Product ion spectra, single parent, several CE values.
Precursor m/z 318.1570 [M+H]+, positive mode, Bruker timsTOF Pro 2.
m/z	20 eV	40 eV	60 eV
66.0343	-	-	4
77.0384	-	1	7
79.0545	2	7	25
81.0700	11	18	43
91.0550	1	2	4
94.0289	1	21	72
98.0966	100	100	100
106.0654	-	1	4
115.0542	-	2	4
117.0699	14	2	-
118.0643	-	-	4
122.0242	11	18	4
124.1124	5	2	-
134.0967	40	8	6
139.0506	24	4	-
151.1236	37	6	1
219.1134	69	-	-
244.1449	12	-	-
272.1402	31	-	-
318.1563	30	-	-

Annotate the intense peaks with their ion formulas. 219.1134 C12H15N2O2+, 151.1236 C9H15N2+, 139.0506 C6H7N2O2+, 122.0242 C6H4NO2+, 98.0966 C6H12N+, 94.0289 C5H4NO+, 81.0700 C6H9+, 79.0545 C6H7+. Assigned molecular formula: C15H19N5O3. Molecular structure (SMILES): n1nc(CO)cn1C1CCCCC1NC(=O)c1ncccc1O.
